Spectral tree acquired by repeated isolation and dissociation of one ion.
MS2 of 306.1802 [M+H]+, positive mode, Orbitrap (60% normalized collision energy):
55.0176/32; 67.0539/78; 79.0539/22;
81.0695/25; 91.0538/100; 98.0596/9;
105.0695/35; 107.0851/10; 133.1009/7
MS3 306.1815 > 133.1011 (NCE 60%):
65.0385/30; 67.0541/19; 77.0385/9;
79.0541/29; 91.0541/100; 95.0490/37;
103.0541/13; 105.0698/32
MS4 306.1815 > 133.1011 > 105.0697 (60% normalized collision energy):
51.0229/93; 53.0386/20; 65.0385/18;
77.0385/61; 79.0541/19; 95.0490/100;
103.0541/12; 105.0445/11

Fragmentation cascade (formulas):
C16H24N3O3+ -(C6H11N3O3)-> C10H13+ -(C2H4)-> C8H9+
Q: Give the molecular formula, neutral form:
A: C16H23N3O3
Q: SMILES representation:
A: O=C(NCCn1ccc(=O)[nH]c1=O)C1CC1C1CCCCC1
